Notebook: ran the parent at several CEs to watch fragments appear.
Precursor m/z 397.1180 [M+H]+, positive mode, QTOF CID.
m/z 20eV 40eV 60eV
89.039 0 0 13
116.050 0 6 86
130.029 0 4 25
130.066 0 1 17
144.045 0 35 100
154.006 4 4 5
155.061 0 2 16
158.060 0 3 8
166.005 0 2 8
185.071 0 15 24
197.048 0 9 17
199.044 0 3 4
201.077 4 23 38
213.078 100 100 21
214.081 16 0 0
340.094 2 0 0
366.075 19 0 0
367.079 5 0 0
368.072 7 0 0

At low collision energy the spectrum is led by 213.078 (C11H9N4O+); at high energy, 144.045 (C9H6NO+) takes over.
- Exercise: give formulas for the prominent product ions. 366.075 C18H13ClN5O2+, 213.078 C11H9N4O+, 201.077 C10H9N4O+, 197.048 C9H10ClN2O+, 144.045 C9H6NO+, 130.029 C8H4NO+, 116.050 C8H6N+
- Neutral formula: C19H17ClN6O2
- Give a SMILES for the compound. c1(Cl)cc(NCc2nnc3n(C)c(=O)c4ccccc4n23)ccc1C(=O)NC
- Compound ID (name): 2-chloro-N-methyl-4-[({4-methyl-5-oxo-4H,5H-[1,2,4]triazolo[4,3-a]quinazolin-1-yl}methyl)amino]benzamide
